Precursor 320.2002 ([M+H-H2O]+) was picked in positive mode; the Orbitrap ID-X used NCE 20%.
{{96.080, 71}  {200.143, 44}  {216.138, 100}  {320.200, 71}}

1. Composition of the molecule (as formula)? C22H27NO2
2. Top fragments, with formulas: 216.138 C14H18NO+; 200.143 C14H18N+; 96.080 C6H10N+
3. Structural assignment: CN1C(CC(=O)c2ccccc2)CCCC1CC(O)c1ccccc1
4. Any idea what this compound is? lobeline
